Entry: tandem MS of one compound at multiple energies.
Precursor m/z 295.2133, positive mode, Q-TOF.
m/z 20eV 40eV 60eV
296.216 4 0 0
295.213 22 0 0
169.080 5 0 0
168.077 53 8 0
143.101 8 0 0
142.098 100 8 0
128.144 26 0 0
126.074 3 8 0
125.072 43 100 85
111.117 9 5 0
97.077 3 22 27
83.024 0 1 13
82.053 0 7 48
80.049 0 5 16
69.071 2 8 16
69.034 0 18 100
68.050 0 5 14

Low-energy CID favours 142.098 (C6H12N3O+), whereas high-energy CID favours 69.034 (C4H5O+).
- State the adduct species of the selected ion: [M+H]+
- Which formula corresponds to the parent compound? C15H26N4O2
- Structural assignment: CCC1(CNC(=O)NCCCc2nc(C)no2)CCCC1
- Can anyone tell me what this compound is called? 3-[(1-ethylcyclopentyl)methyl]-1-[3-(3-methyl-1,2,4-oxadiazol-5-yl)propyl]urea
